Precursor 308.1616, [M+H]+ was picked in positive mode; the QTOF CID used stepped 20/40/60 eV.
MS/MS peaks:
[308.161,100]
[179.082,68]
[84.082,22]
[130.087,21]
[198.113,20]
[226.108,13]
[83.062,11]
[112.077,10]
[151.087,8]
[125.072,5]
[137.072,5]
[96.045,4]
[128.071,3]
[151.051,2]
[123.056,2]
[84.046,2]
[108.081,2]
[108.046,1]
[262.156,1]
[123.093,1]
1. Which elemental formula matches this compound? C15H21N3O4
2. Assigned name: 1-[4-(3-cyclopropyl-1,2,4-oxadiazol-5-yl)butanoyl]-3-methylpyrrolidine-3-carboxylic acid
3. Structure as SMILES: CC1(C(=O)O)CCN(C(=O)CCCc2nc(C3CC3)no2)C1
